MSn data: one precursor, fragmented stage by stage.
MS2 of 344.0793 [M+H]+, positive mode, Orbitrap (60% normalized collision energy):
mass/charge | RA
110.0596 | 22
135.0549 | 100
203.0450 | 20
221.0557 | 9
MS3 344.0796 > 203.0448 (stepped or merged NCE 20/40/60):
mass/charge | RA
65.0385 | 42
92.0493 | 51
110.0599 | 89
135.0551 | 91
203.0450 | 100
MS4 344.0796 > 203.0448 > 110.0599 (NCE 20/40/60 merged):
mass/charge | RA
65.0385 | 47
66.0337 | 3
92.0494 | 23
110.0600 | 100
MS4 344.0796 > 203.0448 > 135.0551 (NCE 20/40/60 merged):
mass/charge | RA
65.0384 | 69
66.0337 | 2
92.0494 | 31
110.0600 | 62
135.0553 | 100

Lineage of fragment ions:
C17H15ClN3O3+ -(C7H8ClN)-> C10H7N2O3+ -(C3O2)-> C7H7N2O+
What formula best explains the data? C17H14ClN3O3
SMILES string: Cc1ccn2c(=O)c(C(=O)NCc3ccccc3Cl)c(O)nc2c1
